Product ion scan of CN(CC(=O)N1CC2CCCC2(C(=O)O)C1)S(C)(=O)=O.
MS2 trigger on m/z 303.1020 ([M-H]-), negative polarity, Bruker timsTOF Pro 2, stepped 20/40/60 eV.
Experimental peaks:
+++, > 30 %: 154.087 [C8H12NO2-]	223.109 [C11H15N2O3-]	303.103 [C12H19N2O5S-]
++, 5–30 %: 78.987 [CH3O2S-]	179.119 [C10H15N2O-]	181.135 [C10H17N2O-]	225.125 [C11H17N2O3-]
+, ≤ 5 %: 63.964 [O2S-]	87.056 [C3H7N2O-]	259.114 [C11H19N2O3S-]
Collision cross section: 169.6
